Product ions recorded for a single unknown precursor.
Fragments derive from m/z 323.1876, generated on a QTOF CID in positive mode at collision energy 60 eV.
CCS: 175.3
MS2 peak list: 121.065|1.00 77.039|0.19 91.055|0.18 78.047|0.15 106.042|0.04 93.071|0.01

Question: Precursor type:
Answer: [M+H]+
Question: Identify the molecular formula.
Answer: C19H22N4O
Question: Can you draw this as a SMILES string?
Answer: COc1ccc(CN2CCCN(c3cccc(C#N)n3)CC2)cc1
Question: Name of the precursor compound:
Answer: 6-{4-[(4-methoxyphenyl)methyl]-1,4-diazepan-1-yl}pyridine-2-carbonitrile
